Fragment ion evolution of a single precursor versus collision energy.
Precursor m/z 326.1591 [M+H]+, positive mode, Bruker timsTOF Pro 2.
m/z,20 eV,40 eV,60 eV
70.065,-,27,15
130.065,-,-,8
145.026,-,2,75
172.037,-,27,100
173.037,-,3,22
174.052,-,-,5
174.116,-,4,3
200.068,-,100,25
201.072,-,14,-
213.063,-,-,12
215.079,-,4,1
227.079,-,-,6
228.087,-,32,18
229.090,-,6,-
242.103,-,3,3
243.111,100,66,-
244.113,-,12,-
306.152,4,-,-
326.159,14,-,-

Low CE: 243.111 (C12H14F3N2+) most intense. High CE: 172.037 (C8H5F3N+) most intense.
Assign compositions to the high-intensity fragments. 243.111 C12H14F3N2+; 228.087 C11H11F3N2+; 213.063 C10H8F3N2+; 200.068 C10H9F3N+; 172.037 C8H5F3N+; 145.026 C7H4F3+; 70.065 C4H8N+. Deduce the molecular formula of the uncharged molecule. C15H18F3N5. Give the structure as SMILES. C1CN(Cc2nncn2C)CCN1c1ccc(C(F)(F)F)cc1.
